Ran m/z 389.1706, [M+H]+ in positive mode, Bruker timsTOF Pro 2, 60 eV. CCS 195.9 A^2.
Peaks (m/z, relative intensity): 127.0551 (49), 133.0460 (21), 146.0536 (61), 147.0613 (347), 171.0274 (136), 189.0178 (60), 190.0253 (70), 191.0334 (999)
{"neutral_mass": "388.1621", "precursor_ion": "C21H26FN2O2S+", "formula": "C21H25FN2O2S", "smiles": "O=C(CN1CCOC2CCCCC21)NC(c1ccc(F)cc1)c1cccs1", "name": "N-[(4-fluorophenyl)(thiophen-2-yl)methyl]-2-(octahydro-2H-1,4-benzoxazin-4-yl)acetamide"}
